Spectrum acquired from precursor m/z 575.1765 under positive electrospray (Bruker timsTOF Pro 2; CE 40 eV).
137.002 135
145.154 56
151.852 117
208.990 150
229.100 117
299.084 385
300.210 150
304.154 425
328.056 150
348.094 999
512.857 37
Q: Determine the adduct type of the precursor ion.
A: [2M+Na]+
Q: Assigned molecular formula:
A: C14H16N2O2S
